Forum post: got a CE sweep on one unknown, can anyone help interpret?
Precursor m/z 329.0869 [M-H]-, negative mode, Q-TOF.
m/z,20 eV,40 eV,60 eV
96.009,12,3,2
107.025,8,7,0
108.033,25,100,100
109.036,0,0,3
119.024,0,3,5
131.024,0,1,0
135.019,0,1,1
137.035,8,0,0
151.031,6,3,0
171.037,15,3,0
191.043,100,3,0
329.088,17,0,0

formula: C13H13F3N4O3
name: 3-[(3-methyl-1,2-oxazol-5-yl)methyl]-1-[6-(2,2,2-trifluoroethoxy)pyridin-3-yl]urea
smiles: Cc1cc(CNC(=O)Nc2ccc(OCC(F)(F)F)nc2)on1
